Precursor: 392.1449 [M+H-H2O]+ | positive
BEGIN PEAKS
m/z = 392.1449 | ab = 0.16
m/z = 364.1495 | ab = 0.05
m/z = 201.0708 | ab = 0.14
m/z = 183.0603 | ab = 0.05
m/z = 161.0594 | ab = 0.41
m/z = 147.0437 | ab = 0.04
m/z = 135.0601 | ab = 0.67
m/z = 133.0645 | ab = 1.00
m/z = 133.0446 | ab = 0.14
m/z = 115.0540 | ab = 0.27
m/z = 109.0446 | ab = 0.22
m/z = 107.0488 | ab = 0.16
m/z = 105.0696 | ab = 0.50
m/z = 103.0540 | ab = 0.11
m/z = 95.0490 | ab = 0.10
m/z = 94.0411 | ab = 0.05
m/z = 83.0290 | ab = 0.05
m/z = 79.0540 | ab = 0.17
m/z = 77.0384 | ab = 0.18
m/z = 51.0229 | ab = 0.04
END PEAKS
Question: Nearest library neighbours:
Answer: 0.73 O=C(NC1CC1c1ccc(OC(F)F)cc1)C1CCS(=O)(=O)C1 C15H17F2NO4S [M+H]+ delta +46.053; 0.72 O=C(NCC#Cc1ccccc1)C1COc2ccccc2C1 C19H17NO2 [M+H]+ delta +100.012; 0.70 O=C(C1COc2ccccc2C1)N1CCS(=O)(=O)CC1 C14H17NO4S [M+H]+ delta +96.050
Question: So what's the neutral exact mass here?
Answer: 409.1489
Question: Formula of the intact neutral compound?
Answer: C24H21F2NO3
Question: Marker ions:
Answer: 109.0446 = fluorobenzyl, 77.0384 = phenyl
Question: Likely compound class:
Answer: Lactams / Beta lactams
Question: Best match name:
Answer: 1-(4-Fluorophenyl)-3-(3-(4-fluorophenyl)-3-hydroxypropyl)-4-(4-hydroxyphenyl)azetidin-2-one
Question: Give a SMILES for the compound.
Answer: O=C1C(CCC(O)c2ccc(F)cc2)C(c2ccc(O)cc2)N1c1ccc(F)cc1
Question: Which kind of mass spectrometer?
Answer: Orbitrap ID-X, MSn scans merged into one pseudo-MS2
Question: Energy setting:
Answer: NCE 20/30/40/60 merged
